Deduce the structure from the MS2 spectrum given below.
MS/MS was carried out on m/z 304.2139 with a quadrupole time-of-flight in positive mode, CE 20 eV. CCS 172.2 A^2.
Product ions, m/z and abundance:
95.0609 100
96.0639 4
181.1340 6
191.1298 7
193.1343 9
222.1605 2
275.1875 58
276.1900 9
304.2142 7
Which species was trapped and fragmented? [M+H]+. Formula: C16H25N5O. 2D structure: CCn1nccc1C1OCCCC1CNCc1cnn(C)c1.
